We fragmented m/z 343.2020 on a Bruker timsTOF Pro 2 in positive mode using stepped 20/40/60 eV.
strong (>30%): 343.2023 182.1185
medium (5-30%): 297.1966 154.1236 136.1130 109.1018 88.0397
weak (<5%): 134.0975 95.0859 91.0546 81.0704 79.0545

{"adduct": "[M+H]+", "formula": "C20H26N2O3", "groups": "carboxylic acid, amide, tertiary amine, benzene ring, pyrrolidine", "smiles": "C12CCCCC1N(CC(=O)N1c3ccccc3CC1C)C(C(=O)O)C2"}
